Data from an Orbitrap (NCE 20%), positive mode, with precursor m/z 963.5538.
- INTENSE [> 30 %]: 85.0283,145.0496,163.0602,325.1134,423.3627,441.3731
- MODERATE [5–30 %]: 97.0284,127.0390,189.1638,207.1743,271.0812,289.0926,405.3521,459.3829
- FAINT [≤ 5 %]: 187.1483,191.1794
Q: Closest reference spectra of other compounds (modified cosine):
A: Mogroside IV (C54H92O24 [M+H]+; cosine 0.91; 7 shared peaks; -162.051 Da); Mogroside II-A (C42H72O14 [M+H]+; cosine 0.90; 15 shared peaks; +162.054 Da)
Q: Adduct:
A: [M+H]+
Q: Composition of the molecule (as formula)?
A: C48H82O19
Q: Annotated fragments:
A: 423.3627 C30H47O+, 163.0602 C6H11O5+, 145.0496 C6H9O4+
Q: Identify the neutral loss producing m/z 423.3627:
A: C18H36O18
Q: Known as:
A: Mogroside III A1
Q: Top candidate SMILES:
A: CC(CCC(OC1OC(COC2OC(CO)C(O)C(O)C2O)C(O)C(O)C1OC1OC(CO)C(O)C(O)C1O)C(C)(C)O)C1CCC2(C)C3CC=C4C(CCC(O)C4(C)C)C3(C)C(O)CC12C
